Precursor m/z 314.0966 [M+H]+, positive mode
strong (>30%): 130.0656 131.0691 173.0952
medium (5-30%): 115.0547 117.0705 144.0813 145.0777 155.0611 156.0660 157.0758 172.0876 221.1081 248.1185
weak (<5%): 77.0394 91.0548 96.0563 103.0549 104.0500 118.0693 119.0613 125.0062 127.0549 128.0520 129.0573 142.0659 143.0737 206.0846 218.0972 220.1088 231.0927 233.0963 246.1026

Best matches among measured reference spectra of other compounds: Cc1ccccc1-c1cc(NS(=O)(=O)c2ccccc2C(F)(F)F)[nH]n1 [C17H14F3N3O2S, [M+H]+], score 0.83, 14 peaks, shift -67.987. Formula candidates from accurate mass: C16H15N3O2S (+2.6 ppm), C15H20ClNO2S (-3.2 ppm), C8H11F4N7O2 (-5.5 ppm), C11H15F4N3OS (+6.8 ppm), C12H21ClFNO3S (-6.9 ppm); 52 CHNOPSFCl formulas within 10 ppm. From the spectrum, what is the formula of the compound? C16H15N3O2S. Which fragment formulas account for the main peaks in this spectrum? 172.0876 C10H10N3+; 157.0758 C10H9N2+; 155.0611 C10H7N2+; 91.0548 C7H7+; 77.0394 C6H5+. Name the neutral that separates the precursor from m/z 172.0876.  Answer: C6H6O2S. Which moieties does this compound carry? sulfonamide, benzene ring, pyrazole. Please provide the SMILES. Cc1ccccc1-c1cc(NS(=O)(=O)c2ccccc2)[nH]n1. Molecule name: N-[3-(2-methylphenyl)-1H-pyrazol-5-yl]benzenesulfonamide. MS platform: Bruker timsTOF Pro 2. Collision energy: 40 eV. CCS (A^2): 176.5.
